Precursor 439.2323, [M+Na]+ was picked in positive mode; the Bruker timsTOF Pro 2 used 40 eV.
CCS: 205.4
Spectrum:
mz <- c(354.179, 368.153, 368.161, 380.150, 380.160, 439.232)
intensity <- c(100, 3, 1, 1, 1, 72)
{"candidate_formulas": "C14H34ClFN8O3 (+1.0 ppm), C22H32N4O4 (+1.7 ppm), C25H31F3N2 (-2.1 ppm), C16H33N8O3P (+4.2 ppm), C18H38ClFN2O5 (-5.4 ppm); 71 CHNOPSFCl formulas within 10 ppm", "formula": "C22H32N4O4", "precursor_ion": "C22H32N4NaO4+", "groups": "amide, urea, benzene ring, piperidine, pyrrolidine", "name": "N3-{3-[2-oxo-2-(pyrrolidin-1-yl)ethoxy]phenyl}-N1-(propan-2-yl)piperidine-1,3-dicarboxamide", "smiles": "CC(C)NC(=O)N1CCCC(C(=O)Nc2cccc(OCC(=O)N3CCCC3)c2)C1"}
